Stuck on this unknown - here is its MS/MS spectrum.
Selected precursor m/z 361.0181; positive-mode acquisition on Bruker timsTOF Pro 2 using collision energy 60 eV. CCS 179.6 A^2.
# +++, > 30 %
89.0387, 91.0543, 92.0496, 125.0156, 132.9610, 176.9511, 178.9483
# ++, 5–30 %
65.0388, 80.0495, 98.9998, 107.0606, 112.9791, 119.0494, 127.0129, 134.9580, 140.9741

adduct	[M+H]+
formula	C14H14Cl2N2O3S
smiles	O=S(=O)(NCc1ccccn1)c1ccc(Cl)c(Cl)c1OCC
name	3,4-dichloro-2-ethoxy-N-[(pyridin-2-yl)methyl]benzene-1-sulfonamide
